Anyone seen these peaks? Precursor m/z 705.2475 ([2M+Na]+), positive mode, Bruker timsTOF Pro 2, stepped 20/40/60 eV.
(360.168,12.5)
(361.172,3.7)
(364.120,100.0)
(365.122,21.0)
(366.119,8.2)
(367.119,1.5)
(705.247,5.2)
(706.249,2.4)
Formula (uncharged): C16H23NO5S. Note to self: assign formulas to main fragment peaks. 364.120 C16H23NNaO5S+.
